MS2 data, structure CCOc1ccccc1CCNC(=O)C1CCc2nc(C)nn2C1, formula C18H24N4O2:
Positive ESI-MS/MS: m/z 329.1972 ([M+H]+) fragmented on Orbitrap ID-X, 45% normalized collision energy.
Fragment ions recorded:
+++ (> 30 %) at m/z 121.0644 [C8H9O+]	136.0866 [C7H10N3+]	193.1081 [C9H13N4O+]	149.0958 [C10H13O+].
++ (5–30 %) at m/z 329.1972 [C18H25N4O2+]	137.0943 [C7H11N3+]	110.0710 [C5H8N3+]	164.0815 [C8H10N3O+]	178.1223 [C11H16NO+]	152.0815 [C7H10N3O+].
